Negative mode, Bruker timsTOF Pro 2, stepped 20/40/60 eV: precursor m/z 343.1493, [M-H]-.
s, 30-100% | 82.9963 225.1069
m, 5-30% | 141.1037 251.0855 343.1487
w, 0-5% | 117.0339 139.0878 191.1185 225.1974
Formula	C19H24N2O2S
Groups	amide, benzene ring, thiophene
Name	N-[3-methyl-1-(thiophen-2-yl)butyl]-2-(2-phenylacetamido)acetamide
Smiles	CC(C)CC(NC(=O)CNC(=O)Cc1ccccc1)c1cccs1
